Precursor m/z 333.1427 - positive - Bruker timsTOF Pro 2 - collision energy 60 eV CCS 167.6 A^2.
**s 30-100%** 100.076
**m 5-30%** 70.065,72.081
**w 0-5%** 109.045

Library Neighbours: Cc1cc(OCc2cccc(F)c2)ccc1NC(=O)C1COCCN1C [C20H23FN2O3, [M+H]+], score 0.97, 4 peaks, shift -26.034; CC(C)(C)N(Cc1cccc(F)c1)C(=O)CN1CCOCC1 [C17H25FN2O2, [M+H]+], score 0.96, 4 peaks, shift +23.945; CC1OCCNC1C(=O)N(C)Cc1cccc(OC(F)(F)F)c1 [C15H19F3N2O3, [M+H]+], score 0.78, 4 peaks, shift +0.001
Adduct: [M+H]+
Candidate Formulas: C15H19F3N2O3 (+1.9 ppm), C21H20N2S (+2.1 ppm), C17H20N2O5 (-5.4 ppm), C14H21FN2O6 (-8.9 ppm); 60 CHNOPSFCl formulas within 10 ppm
Formula: C15H19F3N2O3
Fragments: 100.076 C5H10NO+; 72.081 C4H10N+; 70.065 C4H8N+
Smiles: N1(CC(=O)N(C)Cc2ccccc2OC(F)(F)F)CCOCC1
